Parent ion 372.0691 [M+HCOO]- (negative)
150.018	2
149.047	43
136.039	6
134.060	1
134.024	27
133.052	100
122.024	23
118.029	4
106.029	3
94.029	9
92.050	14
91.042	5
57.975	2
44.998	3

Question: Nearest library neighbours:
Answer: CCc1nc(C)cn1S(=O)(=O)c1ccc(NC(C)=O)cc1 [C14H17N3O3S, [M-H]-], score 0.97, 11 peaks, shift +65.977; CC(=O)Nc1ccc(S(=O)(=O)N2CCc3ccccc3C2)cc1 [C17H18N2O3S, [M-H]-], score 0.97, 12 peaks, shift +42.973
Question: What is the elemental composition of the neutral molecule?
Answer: C13H17N3O3S2
Question: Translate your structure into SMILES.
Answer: CCSC1=NCCN1S(=O)(=O)c1ccc(NC(C)=O)cc1
Question: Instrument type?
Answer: Orbitrap ID-X
Question: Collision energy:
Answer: NCE 60%
